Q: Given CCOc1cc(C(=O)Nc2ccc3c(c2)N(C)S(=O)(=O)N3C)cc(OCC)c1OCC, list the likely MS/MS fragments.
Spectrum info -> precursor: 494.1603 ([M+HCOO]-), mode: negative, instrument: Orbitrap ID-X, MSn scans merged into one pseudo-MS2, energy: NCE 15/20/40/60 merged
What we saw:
1) 67.0189 (rel. int. 0.20)
2) 120.0092 (rel. int. 0.10)
3) 122.0010 (rel. int. 0.09)
4) 123.0088 (rel. int. 0.05)
5) 136.0166 (rel. int. 0.04)
6) 146.0722 (rel. int. 0.04) [C8H8N3-]
7) 151.0399 (rel. int. 0.09)
8) 163.9990 (rel. int. 0.08)
9) 172.0515 (rel. int. 0.07)
10) 174.0671 (rel. int. 0.04) [C9H8N3O-]
11) 252.0414 (rel. int. 0.04)
12) 268.0726 (rel. int. 0.19)
13) 297.0751 (rel. int. 0.27)
14) 325.1065 (rel. int. 0.05)
15) 326.1142 (rel. int. 0.82)
16) 340.1299 (rel. int. 0.08)
17) 354.1457 (rel. int. 0.08) [C19H20N3O4-]
18) 355.1536 (rel. int. 0.11)
19) 384.1921 (rel. int. 1.00) [C21H26N3O4-]
20) 448.1543 (rel. int. 0.31) [C21H26N3O6S-]
